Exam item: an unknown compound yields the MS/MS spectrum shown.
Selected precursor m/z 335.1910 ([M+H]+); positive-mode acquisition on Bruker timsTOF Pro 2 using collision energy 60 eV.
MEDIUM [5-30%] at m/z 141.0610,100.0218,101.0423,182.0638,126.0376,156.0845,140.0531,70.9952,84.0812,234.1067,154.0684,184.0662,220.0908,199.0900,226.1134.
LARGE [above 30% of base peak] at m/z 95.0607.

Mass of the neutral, [M+H]+ basis: 335.1910 - 1.0073 = 334.1837 Da
There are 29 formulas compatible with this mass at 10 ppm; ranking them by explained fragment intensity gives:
C17H26N4OS +3.0 ppm, 100%
C14H27FN4O2S -0.5 ppm, 94%
C15H31N2O2PS -2.0 ppm, 94%
Formula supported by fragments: C17H26N4OS, +3.0 ppm, RDBE 7.
MS2 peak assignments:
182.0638 C9H12NOS+, loss of C8H15N3
156.0845 C8H14NS+, loss of C9H13N3O
141.0610 C7H11NS+, loss of C10H16N3O
140.0531 C7H10NS+, loss of C10H17N3O
100.0218 C4H6NS+, loss of C13H21N3O
95.0607 C5H7N2+, loss of C12H20N2OS
84.0812 C5H10N+, loss of C12H17N3OS
Cleavage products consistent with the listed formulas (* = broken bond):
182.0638 *C(=O)c1sc(C(C)(C)C)nc1C
156.0845 *c1sc(C(C)(C)C)nc1C
100.0218 *c1nc(C)c(*)s1
95.0607 *Cc1cnn(C)c1
The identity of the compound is Cc1nc(C(C)(C)C)sc1C(=O)N(Cc1cnn(C)c1)C(C)C, formula C17H26N4OS.
